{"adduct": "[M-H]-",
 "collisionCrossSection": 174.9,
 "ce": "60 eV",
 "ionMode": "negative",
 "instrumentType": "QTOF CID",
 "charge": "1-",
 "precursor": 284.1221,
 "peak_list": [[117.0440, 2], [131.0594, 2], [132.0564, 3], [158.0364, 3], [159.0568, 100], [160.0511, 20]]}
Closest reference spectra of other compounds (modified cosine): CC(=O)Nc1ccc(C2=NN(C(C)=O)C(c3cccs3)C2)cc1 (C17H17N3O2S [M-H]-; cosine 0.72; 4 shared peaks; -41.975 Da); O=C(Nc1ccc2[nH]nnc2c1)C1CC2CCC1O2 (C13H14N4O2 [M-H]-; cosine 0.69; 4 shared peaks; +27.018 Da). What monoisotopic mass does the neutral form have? 285.1277. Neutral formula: C16H16FN3O. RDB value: 10. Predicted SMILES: CC(NCc1ccc(F)cc1)c1ccc2[nH]c(=O)[nH]c2c1.
